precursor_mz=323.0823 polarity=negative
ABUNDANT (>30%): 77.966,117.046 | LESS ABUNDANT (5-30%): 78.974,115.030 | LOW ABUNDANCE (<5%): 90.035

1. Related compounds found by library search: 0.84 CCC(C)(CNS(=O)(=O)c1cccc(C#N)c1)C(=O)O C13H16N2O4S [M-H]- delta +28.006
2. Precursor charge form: [M-H]-
3. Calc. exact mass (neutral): 324.0892
4. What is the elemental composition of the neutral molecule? C13H16N4O4S
5. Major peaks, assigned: 117.046 C7H5N2-; 115.030 C7H3N2-; 78.974 HNO2S-; 77.966 NO2S-
6. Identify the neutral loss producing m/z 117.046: C6H10N2O4S
7. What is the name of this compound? N-(2-cyclopropyl-2-hydroxyethyl)-1-sulfamoylimidazo[1,5-a]pyridine-3-carboxamide
8. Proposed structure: NS(=O)(=O)c1nc(C(=O)NCC(O)C2CC2)n2ccccc12
9. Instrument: Bruker timsTOF Pro 2
10. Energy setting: 60 eV
11. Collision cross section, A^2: 181.6
